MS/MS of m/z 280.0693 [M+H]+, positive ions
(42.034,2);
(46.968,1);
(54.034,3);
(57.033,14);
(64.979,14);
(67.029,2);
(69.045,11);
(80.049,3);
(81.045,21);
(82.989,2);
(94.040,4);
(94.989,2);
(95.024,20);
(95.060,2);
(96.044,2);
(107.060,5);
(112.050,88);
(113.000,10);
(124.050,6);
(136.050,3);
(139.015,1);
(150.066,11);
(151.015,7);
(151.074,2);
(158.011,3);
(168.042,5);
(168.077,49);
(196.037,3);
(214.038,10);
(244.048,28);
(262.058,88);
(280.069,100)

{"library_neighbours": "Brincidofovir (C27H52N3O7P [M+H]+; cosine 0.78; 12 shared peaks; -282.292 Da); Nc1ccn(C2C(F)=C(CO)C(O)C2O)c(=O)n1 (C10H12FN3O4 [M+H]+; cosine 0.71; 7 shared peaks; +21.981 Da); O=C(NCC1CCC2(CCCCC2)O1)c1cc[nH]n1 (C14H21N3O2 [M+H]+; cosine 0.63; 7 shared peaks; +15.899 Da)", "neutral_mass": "279.0620", "formula": "C8H14N3O6P", "neutral_losses": "H2O (water) to 262.058; H4O2 (two waters) to 244.048", "groups": "alcohol, pyrimidine", "smiles": "Nc1ccn(CC(CO)OCP(=O)(O)O)c(=O)n1", "name": "Cidofovir", "instrument": "Orbitrap ID-X", "collision_energy": "stepped or merged NCE 20/30/60"}
